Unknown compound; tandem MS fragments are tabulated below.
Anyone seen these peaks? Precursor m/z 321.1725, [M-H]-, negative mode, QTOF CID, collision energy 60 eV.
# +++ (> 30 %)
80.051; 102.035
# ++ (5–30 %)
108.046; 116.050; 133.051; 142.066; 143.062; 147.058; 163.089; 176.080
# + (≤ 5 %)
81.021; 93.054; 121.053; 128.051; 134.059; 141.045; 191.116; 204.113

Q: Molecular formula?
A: C19H22N4O
Q: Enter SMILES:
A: Cc1c[nH]cc1C(=O)N1CCCN(Cc2ccc(C#N)cc2)CC1
